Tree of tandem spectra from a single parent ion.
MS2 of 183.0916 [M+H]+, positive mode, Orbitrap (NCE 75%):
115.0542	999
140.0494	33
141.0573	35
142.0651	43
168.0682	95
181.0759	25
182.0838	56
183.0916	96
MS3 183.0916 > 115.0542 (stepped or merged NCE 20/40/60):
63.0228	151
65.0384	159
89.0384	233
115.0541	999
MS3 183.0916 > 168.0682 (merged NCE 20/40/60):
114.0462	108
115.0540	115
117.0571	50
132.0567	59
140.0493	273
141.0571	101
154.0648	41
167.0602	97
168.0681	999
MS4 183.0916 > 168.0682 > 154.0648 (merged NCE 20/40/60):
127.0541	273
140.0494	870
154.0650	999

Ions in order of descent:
C12H11N2+ -(CH3)-> C11H8N2+ -(N)-> C11H8N+
Give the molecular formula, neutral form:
C12H10N2
Biosynthetic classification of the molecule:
Alkaloids > Tryptophan alkaloids > Carboline alkaloids
Write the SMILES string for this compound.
Cc1nccc2c1[nH]c1ccccc12
Exam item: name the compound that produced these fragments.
Harman
Reported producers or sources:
Passiflora incarnata, Tribulus terrestris, among others
